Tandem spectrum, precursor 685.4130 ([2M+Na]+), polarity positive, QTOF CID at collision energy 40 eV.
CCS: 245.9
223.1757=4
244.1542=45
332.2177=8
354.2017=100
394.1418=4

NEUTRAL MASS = 331.2121
FORMULA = C16H25N7O
SMILES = CCc1nnc(CN2CCN(C)C(c3nc(C4CC4)no3)C2)n1C
NAME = 2-(3-cyclopropyl-1,2,4-oxadiazol-5-yl)-4-[(5-ethyl-4-methyl-4H-1,2,4-triazol-3-yl)methyl]-1-methylpiperazine
